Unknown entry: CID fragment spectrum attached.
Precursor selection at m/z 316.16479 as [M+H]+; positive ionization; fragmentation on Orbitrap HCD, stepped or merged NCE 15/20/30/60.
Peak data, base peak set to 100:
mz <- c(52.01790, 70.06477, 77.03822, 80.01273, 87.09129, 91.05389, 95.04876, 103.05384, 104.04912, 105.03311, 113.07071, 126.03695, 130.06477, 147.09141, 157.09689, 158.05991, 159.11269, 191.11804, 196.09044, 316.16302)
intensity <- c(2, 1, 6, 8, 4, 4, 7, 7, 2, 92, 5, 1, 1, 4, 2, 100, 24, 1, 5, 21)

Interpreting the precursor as [M+H]+ gives M = 316.16479 - 1.0073, i.e. 315.1575 Da.
Mass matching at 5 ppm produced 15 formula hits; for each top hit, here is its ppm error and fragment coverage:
C11H22N7O2P +0.8 ppm, 62%
C10H18FN9O2 +2.4 ppm, 62%
C17H21N3O3 -2.5 ppm, 98%
C10H21N9OS -4.6 ppm, 54%
Top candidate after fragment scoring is C17H21N3O3 at -2.5 ppm with RDBE 9.
Annotated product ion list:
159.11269 C7H15N2O2+, loss of C10H7NO
158.05991 C10H8NO+, loss of C7H14N2O2
147.09141 C9H11N2+, loss of C8H11NO3
113.07071 C5H9N2O+, loss of C12H13NO2
87.09129 C4H11N2+, loss of C13H11NO3
80.01273 C4H2NO+, loss of C13H20N2O2
77.03822 C6H5+, loss of C11H17N3O3; phenyl
Explained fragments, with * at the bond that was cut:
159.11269 *N1CCN(C(=O)OCC)CC1
158.05991 *Cc1cnoc1-c1ccccc1
113.07071 *C(=O)N1CCN(*)CC1
87.09129 *N1CCN(*)CC1
Solution: ETHYL 4-[(5-PHENYL-1,2-OXAZOL-4-YL)METHYL]PIPERAZINE-1-CARBOXYLATE (C17H21N3O3), SMILES CCOC(=O)N1CCN(Cc2cnoc2-c2ccccc2)CC1.
